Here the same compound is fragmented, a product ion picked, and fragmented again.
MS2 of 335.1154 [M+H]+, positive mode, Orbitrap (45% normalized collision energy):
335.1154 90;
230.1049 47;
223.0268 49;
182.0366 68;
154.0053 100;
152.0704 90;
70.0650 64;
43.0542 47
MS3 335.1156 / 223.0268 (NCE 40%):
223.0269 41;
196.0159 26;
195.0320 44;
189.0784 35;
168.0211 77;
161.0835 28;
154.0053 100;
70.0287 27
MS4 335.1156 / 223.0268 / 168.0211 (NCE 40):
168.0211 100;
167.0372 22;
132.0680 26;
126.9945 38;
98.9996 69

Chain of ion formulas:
C17H20ClN2O3+, minus C7H12O gives C10H8ClN2O2+, minus C2HNO gives C8H7ClNO+
FORMULA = C17H19ClN2O3
SMILES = Cc1nc(C(C)C)oc1C(=O)N1CC(C)Oc2c(Cl)cccc21
